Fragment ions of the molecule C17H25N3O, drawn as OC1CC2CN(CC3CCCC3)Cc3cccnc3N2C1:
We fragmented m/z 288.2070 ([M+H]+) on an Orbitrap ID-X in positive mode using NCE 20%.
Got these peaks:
95.0600 [51] 97.0759 [2] 135.1166 [13] 171.0917 [18] 179.1289 [18] 189.1023 [2] 191.1178 [51] 288.2070 [100]
